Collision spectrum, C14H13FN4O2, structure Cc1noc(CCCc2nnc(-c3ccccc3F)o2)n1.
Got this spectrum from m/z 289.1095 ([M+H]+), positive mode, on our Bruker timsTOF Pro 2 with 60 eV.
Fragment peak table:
{"mz": [74.016,75.023,83.028,89.039,90.034,92.050,95.030,102.035,109.045,110.041,111.056,116.050,117.047,121.032,122.041,123.025,130.041,136.057,137.051,148.056], "intensity": [112,300,81,71,202,50,999,219,76,61,96,224,168,37,231,827,36,35,427,49], "ion": ["","C6H3+","","","","","C6H4F+","","C7H6F+","","","","","","","","","","C7H6FN2+",""]}
CCS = 165.2
